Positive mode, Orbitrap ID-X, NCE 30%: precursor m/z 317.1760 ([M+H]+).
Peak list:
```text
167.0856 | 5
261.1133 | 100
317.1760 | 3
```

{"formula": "C20H20N4", "groups": "benzene ring, imidazole", "smiles": "c12ccccc1nc1nc(-c3ccc(C)cc3)n(C(C)CC)c1n2"}
